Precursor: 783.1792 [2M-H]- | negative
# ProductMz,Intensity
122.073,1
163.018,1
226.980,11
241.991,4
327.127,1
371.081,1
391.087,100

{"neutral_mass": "392.0930", "formula": "C15H16F4N4O2S", "precursor_ion": "C30H31F8N8O4S2-", "fragments": "241.991 C7H4F4NO2S-", "smiles": "CN1CCN(S(=O)(=O)c2ccc(F)c(C(F)(F)F)c2)CC1c1ncc[nH]1", "instrument": "Bruker timsTOF Pro 2", "collision_energy": "20/40/60 eV combined", "ccs": "242.4"}
